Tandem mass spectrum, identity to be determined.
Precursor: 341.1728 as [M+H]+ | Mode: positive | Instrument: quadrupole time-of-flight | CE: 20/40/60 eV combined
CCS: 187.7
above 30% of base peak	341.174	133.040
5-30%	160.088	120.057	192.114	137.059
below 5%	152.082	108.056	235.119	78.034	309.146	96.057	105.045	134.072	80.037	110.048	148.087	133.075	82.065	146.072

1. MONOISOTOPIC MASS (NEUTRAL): 340.1648
2. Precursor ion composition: C17H21N6O2+
3. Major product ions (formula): 192.114 C10H14N3O+, 160.088 C9H10N3+, 152.082 C7H10N3O+, 133.040 C7H5N2O+, 120.057 C6H6N3+
4. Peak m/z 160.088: C9H10N3+
5. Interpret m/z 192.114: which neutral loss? C7H7N3O
6. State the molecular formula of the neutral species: C17H20N6O2
7. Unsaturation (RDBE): 11
8. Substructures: amide; methoxy; nitrile; pyrrolidine; pyrimidine
9. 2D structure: COC1CC(CNC(=O)c2ccc(C#N)n2C)N(c2ccncn2)C1
10. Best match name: 5-cyano-N-{[(2R,4R)-4-methoxy-1-(pyrimidin-4-yl)pyrrolidin-2-yl]methyl}-1-methyl-1H-pyrrole-2-carboxamide
